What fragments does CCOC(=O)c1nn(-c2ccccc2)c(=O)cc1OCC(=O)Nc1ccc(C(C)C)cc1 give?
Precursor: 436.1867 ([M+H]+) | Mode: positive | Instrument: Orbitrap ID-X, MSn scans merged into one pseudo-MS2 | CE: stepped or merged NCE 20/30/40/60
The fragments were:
{"ms2": [[261.087, 1.00], [187.050, 0.74], [233.056, 0.71], [132.044, 0.41], [92.049, 0.34], [436.186, 0.29], [362.150, 0.26], [390.145, 0.25], [205.061, 0.21], [134.060, 0.17], [65.038, 0.16], [119.060, 0.15], [106.065, 0.12], [104.049, 0.11], [95.049, 0.11], [77.038, 0.08], [148.112, 0.07], [215.045, 0.07], [105.045, 0.06], [290.093, 0.06]]}
